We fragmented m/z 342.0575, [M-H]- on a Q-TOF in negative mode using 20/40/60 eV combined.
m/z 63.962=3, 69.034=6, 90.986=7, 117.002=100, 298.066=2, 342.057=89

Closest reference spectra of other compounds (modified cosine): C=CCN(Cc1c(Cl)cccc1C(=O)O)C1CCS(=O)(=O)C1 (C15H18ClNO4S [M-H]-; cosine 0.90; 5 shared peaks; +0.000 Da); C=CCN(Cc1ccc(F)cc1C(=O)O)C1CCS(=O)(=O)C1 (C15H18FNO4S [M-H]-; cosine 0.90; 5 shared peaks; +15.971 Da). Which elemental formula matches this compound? C15H18ClNO4S. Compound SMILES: O=C(O)c1cccc(Cl)c1CN(C1CC1)C1CCS(=O)(=O)C1.
